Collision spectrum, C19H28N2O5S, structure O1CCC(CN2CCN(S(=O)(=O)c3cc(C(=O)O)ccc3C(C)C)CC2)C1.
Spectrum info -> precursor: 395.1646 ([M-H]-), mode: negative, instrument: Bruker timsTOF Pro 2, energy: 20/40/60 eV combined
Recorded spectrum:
63.963(8)
64.971(11)
233.097(98)
267.117(4)
351.176(3)
395.165(100)
CCS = 197.4
